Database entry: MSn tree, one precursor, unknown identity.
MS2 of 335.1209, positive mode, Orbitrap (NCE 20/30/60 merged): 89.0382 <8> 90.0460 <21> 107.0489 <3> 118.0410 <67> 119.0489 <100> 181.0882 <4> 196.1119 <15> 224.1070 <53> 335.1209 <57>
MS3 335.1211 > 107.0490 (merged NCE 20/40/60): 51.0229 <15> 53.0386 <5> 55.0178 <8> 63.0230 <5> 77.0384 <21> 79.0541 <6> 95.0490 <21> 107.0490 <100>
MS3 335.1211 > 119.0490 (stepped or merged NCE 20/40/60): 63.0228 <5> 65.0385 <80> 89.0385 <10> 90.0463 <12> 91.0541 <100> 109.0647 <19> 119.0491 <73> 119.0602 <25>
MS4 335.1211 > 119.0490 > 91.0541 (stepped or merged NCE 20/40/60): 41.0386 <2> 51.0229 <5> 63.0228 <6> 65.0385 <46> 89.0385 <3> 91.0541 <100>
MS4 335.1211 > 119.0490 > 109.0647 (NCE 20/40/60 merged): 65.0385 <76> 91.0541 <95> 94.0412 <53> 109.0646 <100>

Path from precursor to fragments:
C20H19N2OS+ -(C13H12N2S)-> C7H7O+
C20H19N2OS+ -(C12H12N2S)-> C8H7O+ -(CO)-> C7H7+
1. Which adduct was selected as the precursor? [M+H]+
2. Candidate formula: C20H18N2OS
3. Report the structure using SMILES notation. Cc1ccc(NC(=O)c2ccc(CSc3ccccn3)cc2)cc1
